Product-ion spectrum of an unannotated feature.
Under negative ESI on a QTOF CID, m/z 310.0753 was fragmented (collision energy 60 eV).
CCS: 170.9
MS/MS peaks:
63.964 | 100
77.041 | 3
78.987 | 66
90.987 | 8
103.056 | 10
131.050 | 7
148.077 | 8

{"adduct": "[M-H]-", "formula": "C14H17NO5S", "groups": "carboxylic acid, amide, benzene ring", "smiles": "O=C(CCc1ccc(C(=O)O)cc1)NC1CCS(=O)(=O)C1"}
